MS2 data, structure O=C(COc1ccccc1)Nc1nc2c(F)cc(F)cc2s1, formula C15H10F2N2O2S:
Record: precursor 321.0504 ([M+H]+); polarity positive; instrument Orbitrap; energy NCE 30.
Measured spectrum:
30-100%: 199.0135 [C8H5F2N2S+] | 5-30%: 107.0490 [C7H7O+]; 187.0135 [C7H5F2N2S+]; 227.0086 [C9H5F2N2OS+]; 321.0504 [C15H11F2N2O2S+] | 0-5%: 79.0541 [C6H7+]
